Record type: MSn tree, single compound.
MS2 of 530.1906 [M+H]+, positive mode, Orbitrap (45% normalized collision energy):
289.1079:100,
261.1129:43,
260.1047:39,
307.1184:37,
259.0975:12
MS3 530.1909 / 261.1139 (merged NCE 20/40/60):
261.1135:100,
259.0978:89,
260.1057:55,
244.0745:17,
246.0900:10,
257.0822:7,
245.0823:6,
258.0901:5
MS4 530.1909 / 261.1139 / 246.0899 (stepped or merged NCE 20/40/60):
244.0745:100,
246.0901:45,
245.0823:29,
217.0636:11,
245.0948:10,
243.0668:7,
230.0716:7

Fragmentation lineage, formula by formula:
C28H23F3N7O+, minus C12H10F3N3O gives C16H13N4+, minus CH3 gives C15H10N4+
- Which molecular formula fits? C28H22F3N7O
- What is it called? Nilotinib
- Compound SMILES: Cc1cn(-c2cc(NC(=O)c3ccc(C)c(Nc4nccc(-c5cccnc5)n4)c3)cc(C(F)(F)F)c2)cn1
